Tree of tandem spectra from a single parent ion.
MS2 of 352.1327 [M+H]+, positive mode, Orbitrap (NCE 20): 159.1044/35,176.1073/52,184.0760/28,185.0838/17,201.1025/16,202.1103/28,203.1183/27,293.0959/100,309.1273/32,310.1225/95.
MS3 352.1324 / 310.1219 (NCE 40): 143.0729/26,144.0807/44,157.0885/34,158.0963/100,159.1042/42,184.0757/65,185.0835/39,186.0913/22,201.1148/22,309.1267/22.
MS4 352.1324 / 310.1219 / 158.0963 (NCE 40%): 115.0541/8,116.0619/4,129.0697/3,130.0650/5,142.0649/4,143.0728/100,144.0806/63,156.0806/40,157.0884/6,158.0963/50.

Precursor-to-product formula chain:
C16H22N3O4S+, minus C2H2O gives C14H20N3O3S+, minus C3H8N2O3S gives C11H12N+
Which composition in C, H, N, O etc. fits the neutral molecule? C16H21N3O4S. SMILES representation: CCNS(=O)(=O)c1cc(-c2c(CC)noc2NC(C)=O)ccc1C. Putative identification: N-{3-ETHYL-4-[3-(ETHYLSULFAMOYL)-4-METHYLPHENYL]-1,2-OXAZOL-5-YL}ACETAMIDE.
